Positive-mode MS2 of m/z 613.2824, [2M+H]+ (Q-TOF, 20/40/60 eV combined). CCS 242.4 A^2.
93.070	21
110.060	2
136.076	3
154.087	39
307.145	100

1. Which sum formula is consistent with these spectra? C16H19FN2O3
2. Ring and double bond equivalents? 8
3. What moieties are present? amide; alcohol; benzene ring; piperidine; pyrrolidine; aryl fluoride
4. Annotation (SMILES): C(=O)(C(=O)Nc1cccc(C)c1F)N1C2CCC1CC(O)C2
